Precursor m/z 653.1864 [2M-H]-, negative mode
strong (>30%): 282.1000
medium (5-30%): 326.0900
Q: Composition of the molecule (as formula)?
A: C15H13N5O4
Q: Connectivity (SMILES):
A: n1c(C(=O)O)cccc1C(=O)NCCc1nnc(-c2ccco2)[nH]1
Q: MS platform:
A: Bruker timsTOF Pro 2
Q: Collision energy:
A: 40 eV
Q: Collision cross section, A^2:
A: 256.9
